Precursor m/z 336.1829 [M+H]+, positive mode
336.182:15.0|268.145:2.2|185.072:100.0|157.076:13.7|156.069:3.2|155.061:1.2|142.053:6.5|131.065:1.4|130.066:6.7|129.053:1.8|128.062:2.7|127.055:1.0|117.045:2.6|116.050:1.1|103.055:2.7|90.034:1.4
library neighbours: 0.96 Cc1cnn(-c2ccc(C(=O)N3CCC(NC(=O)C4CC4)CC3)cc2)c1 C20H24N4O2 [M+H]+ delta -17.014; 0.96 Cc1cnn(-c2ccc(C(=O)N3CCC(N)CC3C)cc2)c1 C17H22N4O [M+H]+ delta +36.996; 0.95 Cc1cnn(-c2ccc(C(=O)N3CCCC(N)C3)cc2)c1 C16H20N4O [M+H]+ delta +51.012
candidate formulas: C19H21N5O (+3.0 ppm), C13H23F2N5O3 (-3.8 ppm), C17H31Cl2NO (-7.9 ppm), C13H26ClN5O3 (+9.6 ppm); 25 CHNOPSFCl formulas within 10 ppm
formula: C19H21N5O
fragments: 185.072 C11H9N2O+, 157.076 C10H9N2+, 130.066 C9H8N+
groups: amide; benzene ring; piperidine; pyrazole
name: 1-[4-(4-methyl-1H-pyrazol-1-yl)benzoyl]-3-(1H-pyrazol-1-yl)piperidine
smiles: Cc1cnn(-c2ccc(C(=O)N3CCCC(n4cccn4)C3)cc2)c1
instrument: Bruker timsTOF Pro 2
collision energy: 20/40/60 eV combined
ccs: 182.6
